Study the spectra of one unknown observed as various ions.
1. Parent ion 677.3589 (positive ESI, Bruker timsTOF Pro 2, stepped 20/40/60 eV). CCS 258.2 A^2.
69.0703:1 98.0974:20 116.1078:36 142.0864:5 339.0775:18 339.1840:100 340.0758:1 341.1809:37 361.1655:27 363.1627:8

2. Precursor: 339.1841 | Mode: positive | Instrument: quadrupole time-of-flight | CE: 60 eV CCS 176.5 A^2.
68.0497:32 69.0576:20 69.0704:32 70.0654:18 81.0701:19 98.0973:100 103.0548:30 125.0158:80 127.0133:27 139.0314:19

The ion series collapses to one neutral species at 338.1758 from 677.3589 as [2M+H]+; 338.1768 from 339.1841 as [M+H]+.
Q: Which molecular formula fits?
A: C18H27ClN2O2
Q: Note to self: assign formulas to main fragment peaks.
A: from the [2M+H]+ precursor, 339.1840 C18H28ClN2O2+, 142.0864 C7H12NO2+, 116.1078 C6H14NO+, 98.0974 C6H12N+
Q: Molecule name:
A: N-[3-(3-chlorophenyl)-2,2-dimethylpropyl]-3-(1-hydroxyethyl)pyrrolidine-1-carboxamide
Q: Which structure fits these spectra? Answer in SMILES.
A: CC(O)C1CCN(C(=O)NCC(C)(C)Cc2cccc(Cl)c2)C1
